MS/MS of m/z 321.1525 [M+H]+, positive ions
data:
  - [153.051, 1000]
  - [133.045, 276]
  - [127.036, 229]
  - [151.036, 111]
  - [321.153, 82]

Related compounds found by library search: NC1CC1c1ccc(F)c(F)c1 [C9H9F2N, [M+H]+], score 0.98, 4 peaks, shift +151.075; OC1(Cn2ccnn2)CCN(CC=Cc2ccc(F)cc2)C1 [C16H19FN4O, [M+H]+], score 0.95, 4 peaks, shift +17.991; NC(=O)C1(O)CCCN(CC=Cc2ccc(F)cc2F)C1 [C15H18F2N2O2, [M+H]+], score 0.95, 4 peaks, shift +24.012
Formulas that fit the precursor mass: C16H18F2N4O (+1.1 ppm), C16H21FN4S (-5.8 ppm), C10H21ClN8O2 (-7.4 ppm), C15H28O3S2 (-8.6 ppm); 38 CHNOPSFCl formulas within 10 ppm
Best-fit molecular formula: C16H18F2N4O
Molecular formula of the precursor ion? C16H19F2N4O+
Label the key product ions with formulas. 153.051 C9H7F2+; 151.036 C9H5F2+; 133.045 C9H6F+
Which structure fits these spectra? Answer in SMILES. c1cc(F)cc(F)c1C=CCN1CCC(O)(Cn2ccnn2)C1
Instrument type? Bruker timsTOF Pro 2
CE: stepped 20/40/60 eV
Collision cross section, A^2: 177.0
